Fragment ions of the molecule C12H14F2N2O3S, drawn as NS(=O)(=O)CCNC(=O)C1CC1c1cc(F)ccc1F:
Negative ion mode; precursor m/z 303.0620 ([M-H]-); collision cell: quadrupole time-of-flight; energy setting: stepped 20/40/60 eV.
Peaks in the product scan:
strong (>30%): 79.982 [H2NO2S-] 303.063 [C12H13F2N2O3S-]
medium (5-30%): 61.972 [NOS-] 63.963 [O2S-] 78.974 [HNO2S-] 93.998 [CH4NO2S-] 105.997 [C2H4NO2S-] 176.051 [C10H7FNO-]
weak (<5%): 283.055 [C12H12FN2O3S-]
CCS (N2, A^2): 171.8
